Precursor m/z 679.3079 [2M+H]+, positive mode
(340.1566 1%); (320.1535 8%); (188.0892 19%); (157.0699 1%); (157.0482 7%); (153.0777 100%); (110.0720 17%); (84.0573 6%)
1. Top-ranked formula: C15H19F2N5O2
2. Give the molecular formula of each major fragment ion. 84.0573 C3H6N3+
3. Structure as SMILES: CC(NC(=O)N(C)Cc1cccc(OC(F)F)c1)c1nncn1C
4. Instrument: Bruker timsTOF Pro 2
5. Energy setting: 60 eV
6. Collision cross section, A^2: 235.2
